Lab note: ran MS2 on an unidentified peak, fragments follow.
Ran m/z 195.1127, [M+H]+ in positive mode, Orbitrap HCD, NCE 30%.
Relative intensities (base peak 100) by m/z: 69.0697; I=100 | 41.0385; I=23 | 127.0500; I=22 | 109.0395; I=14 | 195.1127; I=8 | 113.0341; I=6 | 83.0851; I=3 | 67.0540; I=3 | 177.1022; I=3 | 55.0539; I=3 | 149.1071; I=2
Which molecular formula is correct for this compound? C10H14N2O2. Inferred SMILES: Cc1cc(C(=O)O)nn1C(C)C1CC1.
